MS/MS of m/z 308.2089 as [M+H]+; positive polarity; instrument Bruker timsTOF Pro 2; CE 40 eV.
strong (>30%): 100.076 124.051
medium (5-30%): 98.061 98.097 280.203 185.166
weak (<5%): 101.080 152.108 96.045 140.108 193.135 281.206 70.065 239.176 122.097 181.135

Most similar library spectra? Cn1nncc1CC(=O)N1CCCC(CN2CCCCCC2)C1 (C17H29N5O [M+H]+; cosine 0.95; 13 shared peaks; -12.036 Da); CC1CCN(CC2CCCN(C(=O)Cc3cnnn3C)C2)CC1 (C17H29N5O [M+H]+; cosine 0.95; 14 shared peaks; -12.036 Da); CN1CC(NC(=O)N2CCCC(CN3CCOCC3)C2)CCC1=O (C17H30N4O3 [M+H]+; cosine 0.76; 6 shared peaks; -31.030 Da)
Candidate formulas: C12H26FN5O3 (-1.1 ppm), C15H25N5O2 (+2.6 ppm), C15H33NOS2 (+4.1 ppm), C10H26ClN9 (+5.4 ppm), C12H29N5O2S (-8.4 ppm); 9 CHNOPSFCl formulas within 10 ppm
Elemental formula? C15H25N5O2
Which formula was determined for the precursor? C15H26N5O2+
Structure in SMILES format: Cn1nncc1CC(=O)N1CCCC(CN2CCOCC2)C1
Proposed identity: 2-(1-methyl-1H-1,2,3-triazol-5-yl)-1-[(3S)-3-[(morpholin-4-yl)methyl]piperidin-1-yl]ethan-1-one
